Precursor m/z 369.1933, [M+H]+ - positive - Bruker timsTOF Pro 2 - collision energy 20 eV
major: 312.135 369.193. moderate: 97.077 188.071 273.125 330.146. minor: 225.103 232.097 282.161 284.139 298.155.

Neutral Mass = 368.1848
Precursor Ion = C20H25N4O3+
Formula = C20H24N4O3
Smiles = CCn1cc(C2CN(C(=O)c3ccc(C(=O)NC4CC4)cc3)CCO2)cn1
